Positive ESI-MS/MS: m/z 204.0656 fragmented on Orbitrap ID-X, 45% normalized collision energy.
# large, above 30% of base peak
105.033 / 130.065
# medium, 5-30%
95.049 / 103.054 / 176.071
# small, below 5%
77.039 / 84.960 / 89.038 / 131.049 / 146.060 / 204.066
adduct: [M+H]+
formula: C11H9NO3
groups: carboxylic acid; benzene ring
smiles: Cc1nc(C(=O)O)c(-c2ccccc2)o1
